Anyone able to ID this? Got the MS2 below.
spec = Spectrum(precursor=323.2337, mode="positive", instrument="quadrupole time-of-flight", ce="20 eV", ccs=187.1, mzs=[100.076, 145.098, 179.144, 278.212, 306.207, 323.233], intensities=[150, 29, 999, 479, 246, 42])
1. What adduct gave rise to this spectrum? [M+H]+
2. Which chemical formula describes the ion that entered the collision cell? C18H31N2O3+
3. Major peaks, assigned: 306.207 C18H28NO3+, 278.212 C17H28NO2+, 179.144 C12H19O+, 100.076 C5H10NO+
4. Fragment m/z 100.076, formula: C5H10NO+
5. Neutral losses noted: H3N (ammonia) to 306.207; CH3NO (formamide (or NH3 + CO)) to 278.212
6. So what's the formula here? C18H30N2O3
7. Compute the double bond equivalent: 5
8. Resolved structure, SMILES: COC1CC(C(N)=O)N(C(=O)C=C2CCC(C(C)(C)C)CC2)C1
9. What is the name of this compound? (2S,4S)-1-[2-(4-tert-butylcyclohexylidene)acetyl]-4-methoxypyrrolidine-2-carboxamide
